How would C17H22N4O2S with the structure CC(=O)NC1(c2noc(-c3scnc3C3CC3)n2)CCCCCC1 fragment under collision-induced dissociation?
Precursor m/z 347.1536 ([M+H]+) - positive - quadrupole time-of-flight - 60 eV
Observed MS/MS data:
+++ [> 30 %]	97.0109, 112.1126 [C7H14N+], 124.0223 [C6H6NS+]
++ [5–30 %]	80.0498 [C5H6N+], 95.0860 [C7H11+], 99.0065
+ [≤ 5 %]	67.0545 [C5H7+], 152.0168
CCS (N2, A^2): 182.1
